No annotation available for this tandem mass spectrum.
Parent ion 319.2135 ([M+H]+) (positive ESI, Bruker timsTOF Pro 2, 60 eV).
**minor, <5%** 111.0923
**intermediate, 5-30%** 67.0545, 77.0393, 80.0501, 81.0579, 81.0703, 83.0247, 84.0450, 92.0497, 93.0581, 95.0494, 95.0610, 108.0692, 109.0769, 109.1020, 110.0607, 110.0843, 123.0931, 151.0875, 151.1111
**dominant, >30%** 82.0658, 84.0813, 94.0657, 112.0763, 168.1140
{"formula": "C17H26N4O2", "smiles": "Cc1noc(C2CCN(C(=O)NCC34CCC(CC3)C4)CC2)n1"}
